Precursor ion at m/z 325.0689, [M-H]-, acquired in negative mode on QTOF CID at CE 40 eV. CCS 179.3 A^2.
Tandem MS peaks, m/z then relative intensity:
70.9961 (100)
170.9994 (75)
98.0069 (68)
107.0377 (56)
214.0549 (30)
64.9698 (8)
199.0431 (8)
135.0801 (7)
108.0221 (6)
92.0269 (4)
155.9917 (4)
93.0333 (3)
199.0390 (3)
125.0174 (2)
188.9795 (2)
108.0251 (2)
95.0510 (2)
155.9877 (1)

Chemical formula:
C14H18N2O3S2
Putative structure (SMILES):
Cc1ncsc1CNS(=O)(=O)c1ccc(OC(C)C)cc1
Putative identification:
N-[(4-methyl-1,3-thiazol-5-yl)methyl]-4-(propan-2-yloxy)benzene-1-sulfonamide
